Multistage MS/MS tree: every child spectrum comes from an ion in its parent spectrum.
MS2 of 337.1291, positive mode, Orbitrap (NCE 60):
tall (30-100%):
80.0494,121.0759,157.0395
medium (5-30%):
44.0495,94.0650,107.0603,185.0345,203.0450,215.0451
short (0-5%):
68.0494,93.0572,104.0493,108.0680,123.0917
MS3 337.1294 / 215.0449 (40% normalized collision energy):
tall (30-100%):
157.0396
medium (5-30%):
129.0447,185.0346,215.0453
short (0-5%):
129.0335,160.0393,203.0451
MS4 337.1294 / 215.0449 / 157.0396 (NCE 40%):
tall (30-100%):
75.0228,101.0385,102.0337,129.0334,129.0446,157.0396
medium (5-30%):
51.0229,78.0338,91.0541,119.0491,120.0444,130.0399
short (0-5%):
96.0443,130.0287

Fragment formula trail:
C18H17N4O3+, minus C7H10N2 gives C11H7N2O3+, minus C2H2O2 gives C9H5N2O+
ADDUCT: [M+H]+
FORMULA: C18H16N4O3
SMILES: CN(Cc1ccncc1)C(=O)c1cn[nH]c1-c1ccc2c(c1)OCO2
